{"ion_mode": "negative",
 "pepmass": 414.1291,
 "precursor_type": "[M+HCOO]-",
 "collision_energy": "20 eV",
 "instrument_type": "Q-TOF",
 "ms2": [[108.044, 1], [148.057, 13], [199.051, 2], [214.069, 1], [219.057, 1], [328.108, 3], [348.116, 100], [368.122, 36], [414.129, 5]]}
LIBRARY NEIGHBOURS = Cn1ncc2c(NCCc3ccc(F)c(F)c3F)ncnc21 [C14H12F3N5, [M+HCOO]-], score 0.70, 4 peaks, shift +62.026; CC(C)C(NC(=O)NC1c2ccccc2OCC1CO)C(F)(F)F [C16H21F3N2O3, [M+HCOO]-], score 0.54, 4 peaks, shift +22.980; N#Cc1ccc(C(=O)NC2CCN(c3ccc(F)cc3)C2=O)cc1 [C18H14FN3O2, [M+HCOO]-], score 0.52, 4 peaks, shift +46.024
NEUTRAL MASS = 369.1300
CANDIDATE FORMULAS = C12H21F6N3OS (-0.2 ppm), C15H23F3NO4P (-2.1 ppm), C17H18F3N3O3 (+2.4 ppm), C10H21F2N9S2 (-5.5 ppm); 92 CHNOPSFCl formulas within 10 ppm
FORMULA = C17H18F3N3O3
SMILES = O=C(NCc1coc(-c2ccccc2)n1)N1CC(CO)C(C(F)(F)F)C1
